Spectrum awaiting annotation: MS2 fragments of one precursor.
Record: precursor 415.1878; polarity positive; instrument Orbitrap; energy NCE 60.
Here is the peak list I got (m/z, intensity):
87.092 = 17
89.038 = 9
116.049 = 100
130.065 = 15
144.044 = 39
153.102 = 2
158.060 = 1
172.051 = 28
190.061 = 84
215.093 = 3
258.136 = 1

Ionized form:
[M+H]+
Anyone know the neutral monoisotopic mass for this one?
414.1804
Deduce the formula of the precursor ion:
C23H23N6O2+
Identify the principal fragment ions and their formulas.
215.093 C11H11N4O+, 190.061 C9H8N3O2+, 172.051 C9H6N3O+, 130.065 C9H8N+, 116.049 C8H6N+, 87.092 C4H11N2+
Which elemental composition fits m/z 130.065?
C9H8N+
What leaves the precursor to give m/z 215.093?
C12H12N2O
Which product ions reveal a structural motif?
130.065 = indolylmethyl (quinolinium)
Formula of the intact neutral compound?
C23H22N6O2
RDB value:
16
Identify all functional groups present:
amide; benzene ring; pyridine; indole; piperazine; pyrazole
What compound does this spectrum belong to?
2-(1H-INDOL-3-YL)-1-{4-[5-(PYRIDIN-4-YL)-1H-PYRAZOLE-3-CARBONYL]PIPERAZIN-1-YL}ETHAN-1-ONE
Compound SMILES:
O=C(Cc1c[nH]c2ccccc12)N1CCN(C(=O)c2cc(-c3ccncc3)n[nH]2)CC1
